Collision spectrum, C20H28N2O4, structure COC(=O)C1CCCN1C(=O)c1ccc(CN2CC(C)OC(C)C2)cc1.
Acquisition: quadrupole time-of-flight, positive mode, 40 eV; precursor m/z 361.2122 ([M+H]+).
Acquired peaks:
peak_mz	relative abundance	label
186.093	0.315	C12H12NO+
214.083	0.639
246.116	1.000
CCS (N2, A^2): 191.3
